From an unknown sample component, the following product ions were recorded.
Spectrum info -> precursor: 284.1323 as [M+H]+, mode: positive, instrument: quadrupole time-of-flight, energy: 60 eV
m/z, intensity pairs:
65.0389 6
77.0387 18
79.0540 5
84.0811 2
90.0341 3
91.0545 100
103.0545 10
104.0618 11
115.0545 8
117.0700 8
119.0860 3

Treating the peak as [M+H]+ leaves a neutral of 284.1323 - 1.0073 = 283.1250 Da.
Elemental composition C14H21NO3S (+2.9 ppm, RDBE 5), picked from 19 formulas within 10 ppm.
Peak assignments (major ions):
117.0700 C9H9+, loss of C5H13NO3S
104.0618 C8H8+, loss of C6H14NO3S
103.0545 C8H7+, loss of C6H15NO3S
91.0545 C7H7+, loss of C7H15NO3S; benzyl/tropylium
77.0387 C6H5+, loss of C8H17NO3S; phenyl
Annotated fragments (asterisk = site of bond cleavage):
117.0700 *c1ccc(C(C)C)cc1
77.0387 *c1ccc(*)cc1
Pretty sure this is CC(C)c1ccc(S(=O)(=O)NCC2CCCO2)cc1 - formula checks out as C14H21NO3S.
